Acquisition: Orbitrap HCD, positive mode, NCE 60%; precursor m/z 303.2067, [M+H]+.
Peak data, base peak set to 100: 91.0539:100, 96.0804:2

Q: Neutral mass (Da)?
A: 302.1994
Q: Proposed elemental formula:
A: C18H26N2O2
Q: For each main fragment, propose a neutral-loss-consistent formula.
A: 91.0539 C7H7+
Q: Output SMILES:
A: CC(C)(C)OC(=O)N1CCC2(CN(Cc3ccccc3)C2)C1
Q: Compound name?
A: tert-butyl 2-benzyl-2,6-diazaspiro[3.4]octane-6-carboxylate
